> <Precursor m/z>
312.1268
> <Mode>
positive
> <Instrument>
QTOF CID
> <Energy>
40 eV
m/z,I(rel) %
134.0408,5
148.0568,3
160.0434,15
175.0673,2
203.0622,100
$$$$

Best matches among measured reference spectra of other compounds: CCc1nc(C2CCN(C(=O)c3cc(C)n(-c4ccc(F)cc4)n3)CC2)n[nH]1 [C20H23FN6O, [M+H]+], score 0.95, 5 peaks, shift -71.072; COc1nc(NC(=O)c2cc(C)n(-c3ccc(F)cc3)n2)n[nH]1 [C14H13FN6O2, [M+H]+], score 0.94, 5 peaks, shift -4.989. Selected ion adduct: [M+H]+. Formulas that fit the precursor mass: C16H14FN5O (+4.1 ppm), C9H22N5O3PS (+4.6 ppm), C11H20F2N3O3P (-4.9 ppm); 36 CHNOPSFCl formulas within 10 ppm. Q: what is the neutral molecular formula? C16H14FN5O. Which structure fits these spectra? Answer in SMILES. Cc1cc(C(=O)NCc2cnccn2)nn1-c1ccc(F)cc1. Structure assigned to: 1-(4-fluorophenyl)-5-methyl-N-[(pyrazin-2-yl)methyl]-1H-pyrazole-3-carboxamide.
